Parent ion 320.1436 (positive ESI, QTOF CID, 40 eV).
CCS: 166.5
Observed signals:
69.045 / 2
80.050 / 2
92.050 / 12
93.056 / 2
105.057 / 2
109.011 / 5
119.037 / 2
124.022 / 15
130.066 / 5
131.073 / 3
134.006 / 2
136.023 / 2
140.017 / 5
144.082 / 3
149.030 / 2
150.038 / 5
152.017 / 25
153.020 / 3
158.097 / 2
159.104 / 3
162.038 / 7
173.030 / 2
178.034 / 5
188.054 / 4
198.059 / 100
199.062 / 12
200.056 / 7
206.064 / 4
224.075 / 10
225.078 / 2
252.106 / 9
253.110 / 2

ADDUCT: [M+H]+
FORMULA: C16H21N3O2S
SMILES: CCS(=O)(=O)c1ccccc1N1CCC(n2ccnc2)CC1
